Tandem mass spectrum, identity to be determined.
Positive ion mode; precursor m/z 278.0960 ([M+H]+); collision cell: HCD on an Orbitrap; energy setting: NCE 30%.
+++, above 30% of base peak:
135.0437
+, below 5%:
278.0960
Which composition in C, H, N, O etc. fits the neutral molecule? C13H15N3O2S
Inferred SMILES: CCCc1nnc(NC(=O)c2ccccc2OC)s1
